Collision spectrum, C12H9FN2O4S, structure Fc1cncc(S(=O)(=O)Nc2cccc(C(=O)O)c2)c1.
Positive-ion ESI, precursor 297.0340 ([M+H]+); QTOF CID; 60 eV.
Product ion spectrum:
70.022 ... 18
90.033 ... 5
91.042 ... 28
92.049 ... 19
96.024 ... 7
97.032 ... 100
109.054 ... 5
119.038 ... 3
120.044 ... 18
137.047 ... 11
Ion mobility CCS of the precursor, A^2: 160.3
